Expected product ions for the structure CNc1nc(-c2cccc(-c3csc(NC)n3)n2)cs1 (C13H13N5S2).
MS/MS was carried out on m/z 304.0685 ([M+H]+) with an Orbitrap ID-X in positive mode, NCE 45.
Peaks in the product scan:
Less abundant (5-30%): 207.0046; 217.0546; 222.0156; 230.0622; 236.0313; 248.0311
Abundant (30-100%): 263.0419; 304.0686 [C13H14N5S2+]
